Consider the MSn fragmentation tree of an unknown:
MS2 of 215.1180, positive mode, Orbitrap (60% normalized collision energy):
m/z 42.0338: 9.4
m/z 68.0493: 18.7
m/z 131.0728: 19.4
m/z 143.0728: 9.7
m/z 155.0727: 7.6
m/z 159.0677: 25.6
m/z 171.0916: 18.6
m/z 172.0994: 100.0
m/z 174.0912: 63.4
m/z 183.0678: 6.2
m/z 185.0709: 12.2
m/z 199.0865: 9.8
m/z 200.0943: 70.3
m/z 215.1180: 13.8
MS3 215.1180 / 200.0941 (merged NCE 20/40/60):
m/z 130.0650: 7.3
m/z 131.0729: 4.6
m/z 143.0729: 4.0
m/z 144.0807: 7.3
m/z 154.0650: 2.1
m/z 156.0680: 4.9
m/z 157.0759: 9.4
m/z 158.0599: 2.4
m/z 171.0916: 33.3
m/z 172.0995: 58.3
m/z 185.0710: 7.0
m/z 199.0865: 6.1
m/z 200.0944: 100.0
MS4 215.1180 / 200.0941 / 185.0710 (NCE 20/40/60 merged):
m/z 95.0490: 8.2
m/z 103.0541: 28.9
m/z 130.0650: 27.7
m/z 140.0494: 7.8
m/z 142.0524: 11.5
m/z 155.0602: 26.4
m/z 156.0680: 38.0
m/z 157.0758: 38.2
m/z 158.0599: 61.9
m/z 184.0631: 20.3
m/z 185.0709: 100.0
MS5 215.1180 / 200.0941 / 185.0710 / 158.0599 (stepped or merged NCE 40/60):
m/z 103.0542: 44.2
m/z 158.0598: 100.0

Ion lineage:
C13H15N2O+, minus CH3 gives C12H12N2O+, minus CH3 gives C11H9N2O+, minus CHN gives C10H8NO+
- What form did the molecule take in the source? [M+H]+
- What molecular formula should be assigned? C13H14N2O
- Metabolite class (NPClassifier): Alkaloids; Tryptophan alkaloids; Carboline alkaloids
- Elucidated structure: COc1ccc2c3c([nH]c2c1)C(C)=NCC3
- Exam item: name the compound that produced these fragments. harmaline
